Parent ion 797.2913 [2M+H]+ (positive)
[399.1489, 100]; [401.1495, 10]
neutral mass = 398.1413
formula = C20H22N4O3S
instrument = Bruker timsTOF Pro 2
collision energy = 20 eV
ccs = 255.7
